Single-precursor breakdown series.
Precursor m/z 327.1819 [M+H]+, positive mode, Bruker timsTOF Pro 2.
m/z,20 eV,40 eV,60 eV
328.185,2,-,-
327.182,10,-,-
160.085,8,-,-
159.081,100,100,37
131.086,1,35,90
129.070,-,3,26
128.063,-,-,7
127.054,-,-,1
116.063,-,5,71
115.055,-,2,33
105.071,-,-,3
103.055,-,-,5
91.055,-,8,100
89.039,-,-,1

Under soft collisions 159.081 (C11H11O+) leads; under hard collisions 91.055 (C7H7+) leads.
1. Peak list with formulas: 159.081 C11H11O+, 131.086 C10H11+, 129.070 C10H9+, 116.063 C9H8+, 115.055 C9H7+, 91.055 C7H7+
2. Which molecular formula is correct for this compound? C18H22N4O2
3. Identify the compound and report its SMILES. Cc1ccc(C(=O)N2CCOCC2c2ncnn2C)c2c1CCC2
